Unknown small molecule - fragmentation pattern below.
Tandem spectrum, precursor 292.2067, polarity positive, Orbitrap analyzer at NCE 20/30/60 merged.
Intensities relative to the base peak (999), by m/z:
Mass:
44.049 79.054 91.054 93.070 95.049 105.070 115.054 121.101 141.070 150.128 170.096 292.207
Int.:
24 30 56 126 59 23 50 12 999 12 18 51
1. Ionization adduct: [M+H]+
2. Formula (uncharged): C21H25N
3. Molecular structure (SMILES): CN(CC=CC#CC(C)(C)C)Cc1cccc2ccccc12
4. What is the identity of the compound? terbinafine
